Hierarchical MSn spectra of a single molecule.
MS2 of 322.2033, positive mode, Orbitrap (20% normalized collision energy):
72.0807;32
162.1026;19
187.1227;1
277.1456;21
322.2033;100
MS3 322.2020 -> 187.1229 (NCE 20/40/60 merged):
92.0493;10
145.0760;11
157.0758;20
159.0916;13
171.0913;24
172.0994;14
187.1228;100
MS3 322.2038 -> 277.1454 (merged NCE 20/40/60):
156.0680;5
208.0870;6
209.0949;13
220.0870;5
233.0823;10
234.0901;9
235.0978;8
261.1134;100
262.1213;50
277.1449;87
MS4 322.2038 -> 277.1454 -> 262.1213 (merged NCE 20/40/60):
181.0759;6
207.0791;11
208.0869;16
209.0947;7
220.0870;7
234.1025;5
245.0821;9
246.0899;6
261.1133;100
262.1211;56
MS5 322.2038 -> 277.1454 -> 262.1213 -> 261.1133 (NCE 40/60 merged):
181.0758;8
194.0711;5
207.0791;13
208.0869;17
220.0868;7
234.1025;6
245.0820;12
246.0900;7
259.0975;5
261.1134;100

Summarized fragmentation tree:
C19H24N5+ -(C2H7N)-> C17H17N4+ -(CH3)-> C16H14N4+ -(H)-> C16H13N4+
1. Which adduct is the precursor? [M+H]+
2. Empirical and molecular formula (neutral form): C19H23N5
3. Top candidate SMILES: CC(C)c1cc(NCCN(C)C)n2c(nc3ccccc32)c1C#N
